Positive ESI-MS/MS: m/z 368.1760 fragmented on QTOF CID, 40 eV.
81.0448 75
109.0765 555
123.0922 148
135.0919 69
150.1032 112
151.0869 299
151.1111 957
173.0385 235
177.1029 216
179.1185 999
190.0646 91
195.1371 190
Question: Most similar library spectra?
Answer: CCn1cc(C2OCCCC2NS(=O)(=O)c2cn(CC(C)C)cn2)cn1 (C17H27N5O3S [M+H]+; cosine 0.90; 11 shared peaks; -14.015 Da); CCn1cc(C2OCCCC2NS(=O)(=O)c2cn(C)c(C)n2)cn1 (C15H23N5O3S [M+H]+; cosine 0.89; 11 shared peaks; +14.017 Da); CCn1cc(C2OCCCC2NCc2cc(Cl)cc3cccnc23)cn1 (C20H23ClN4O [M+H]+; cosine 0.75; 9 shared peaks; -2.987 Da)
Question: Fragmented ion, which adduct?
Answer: [M+H]+
Question: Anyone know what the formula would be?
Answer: C16H25N5O3S
Question: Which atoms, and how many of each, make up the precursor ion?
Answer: C16H26N5O3S+
Question: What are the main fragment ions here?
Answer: 190.0646 C6H12N3O2S+, 179.1185 C10H15N2O+, 177.1029 C10H13N2O+, 151.0869 C8H11N2O+, 150.1032 C8H12N3+, 123.0922 C7H11N2+, 109.0765 C6H9N2+, 81.0448 C4H5N2+
Question: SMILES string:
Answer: C1CCC(NS(=O)(=O)c2cn(C(C)C)cn2)C(c2cnn(CC)c2)O1
